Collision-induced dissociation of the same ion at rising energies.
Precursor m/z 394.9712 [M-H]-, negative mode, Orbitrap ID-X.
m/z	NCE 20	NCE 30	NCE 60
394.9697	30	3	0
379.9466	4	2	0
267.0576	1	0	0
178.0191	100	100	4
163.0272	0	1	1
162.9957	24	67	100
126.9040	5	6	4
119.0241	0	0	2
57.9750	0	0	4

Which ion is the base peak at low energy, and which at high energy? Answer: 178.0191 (C8H6N2OS-) and 162.9957 (C7H3N2OS-), respectively.
Formula: C15H13IN2OS
Smiles: COc1ccc2nc(SCc3cccc(I)c3)[nH]c2c1
Name: 2-{[(3-IODOPHENYL)METHYL]SULFANYL}-5-METHOXY-1H-1,3-BENZODIAZOLE
